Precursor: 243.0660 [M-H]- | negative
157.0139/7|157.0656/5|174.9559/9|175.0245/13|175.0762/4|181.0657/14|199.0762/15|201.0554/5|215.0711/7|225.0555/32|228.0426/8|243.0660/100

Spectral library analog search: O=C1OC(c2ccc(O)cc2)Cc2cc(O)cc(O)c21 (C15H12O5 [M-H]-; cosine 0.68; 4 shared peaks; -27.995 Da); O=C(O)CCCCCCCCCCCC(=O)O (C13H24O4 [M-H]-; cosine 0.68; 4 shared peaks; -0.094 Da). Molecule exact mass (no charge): 244.0736. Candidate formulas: C14H12O4 (-1.2 ppm), C6H16N2O6S (+1.5 ppm), C7H12N6O2S (-4.0 ppm), C9H12F4O3 (+4.2 ppm), C7H18ClN2O3P (-4.4 ppm); 11 CHNOPSFCl formulas within 5 ppm. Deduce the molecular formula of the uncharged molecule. C14H12O4. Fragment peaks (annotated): 225.0555 C14H9O3-, 215.0711 C13H11O3-, 199.0762 C13H11O2-, 181.0657 C13H9O-. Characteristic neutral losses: H2O (water) to 225.0555, CO (carbon monoxide) to 215.0711. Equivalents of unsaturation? 9. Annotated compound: Gnetol. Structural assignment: Oc1cc(O)cc(C=Cc2c(O)cccc2O)c1. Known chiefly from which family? Gnetaceae. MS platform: Orbitrap ID-X. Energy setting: 20% (normalized).
